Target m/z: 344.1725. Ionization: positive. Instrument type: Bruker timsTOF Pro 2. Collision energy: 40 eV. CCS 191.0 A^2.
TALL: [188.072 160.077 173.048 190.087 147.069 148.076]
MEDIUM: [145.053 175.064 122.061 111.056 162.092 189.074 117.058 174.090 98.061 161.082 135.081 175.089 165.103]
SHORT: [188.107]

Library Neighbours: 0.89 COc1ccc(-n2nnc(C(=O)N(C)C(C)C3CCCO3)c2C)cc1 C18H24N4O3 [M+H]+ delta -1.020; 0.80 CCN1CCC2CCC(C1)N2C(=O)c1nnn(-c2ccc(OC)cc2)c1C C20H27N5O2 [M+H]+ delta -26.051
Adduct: [M+H]+
Formula: C17H21N5O3
Smiles: C12CNCC1N(C(=O)c1nnn(-c3ccc(OC)cc3)c1C)CCO2
